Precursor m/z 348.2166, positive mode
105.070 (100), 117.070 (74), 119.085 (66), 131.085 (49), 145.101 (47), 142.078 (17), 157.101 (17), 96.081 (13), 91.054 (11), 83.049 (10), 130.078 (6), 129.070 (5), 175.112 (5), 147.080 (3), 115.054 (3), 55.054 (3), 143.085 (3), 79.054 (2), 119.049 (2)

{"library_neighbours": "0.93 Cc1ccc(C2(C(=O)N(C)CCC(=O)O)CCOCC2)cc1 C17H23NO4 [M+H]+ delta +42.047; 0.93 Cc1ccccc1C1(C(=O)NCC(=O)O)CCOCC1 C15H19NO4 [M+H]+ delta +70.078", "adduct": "[M+H]+", "neutral_mass": "347.2097", "formula": "C20H29NO4", "fragments": "157.101 C12H13+; 145.101 C11H13+; 142.078 C11H10+; 131.085 C10H11+; 119.085 C9H11+; 117.070 C9H9+; 105.070 C8H9+; 96.081 C6H10N+", "smiles": "COCC1(O)CCN(C(=O)C2(c3ccc(C)cc3)CCOCC2)CC1", "instrument": "Orbitrap ID-X", "collision_energy": "NCE 60"}
